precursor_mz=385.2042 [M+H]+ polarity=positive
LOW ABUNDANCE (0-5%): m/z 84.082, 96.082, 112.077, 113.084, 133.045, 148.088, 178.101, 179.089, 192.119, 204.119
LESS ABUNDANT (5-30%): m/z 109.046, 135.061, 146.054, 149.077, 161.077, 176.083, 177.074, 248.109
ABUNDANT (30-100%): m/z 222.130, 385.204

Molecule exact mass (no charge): 384.1962
Candidate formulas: C12H27F2N8O2P (+1.7 ppm), C21H25FN4O2 (+2.0 ppm), C14H22F2N10O (+6.0 ppm); 68 CHNOPSFCl formulas within 10 ppm
Empirical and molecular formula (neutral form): C21H25FN4O2
What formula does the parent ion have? C21H26FN4O2+
What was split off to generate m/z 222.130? C8H9N3O
Indicative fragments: 109.046 = fluorobenzyl
SMILES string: Cc1c(-c2cc(CN3CCC(CO)(Cc4ccc(F)cc4)C3)on2)cnn1C
Instrument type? Bruker timsTOF Pro 2
Collision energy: 20/40/60 eV combined
Collision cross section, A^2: 197.8
